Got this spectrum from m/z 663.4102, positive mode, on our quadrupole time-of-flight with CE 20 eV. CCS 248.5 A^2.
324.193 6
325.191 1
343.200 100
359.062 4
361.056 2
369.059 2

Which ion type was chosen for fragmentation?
[2M+Na]+
Which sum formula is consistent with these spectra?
C18H28N2O3
What's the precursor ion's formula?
C36H56N4NaO6+
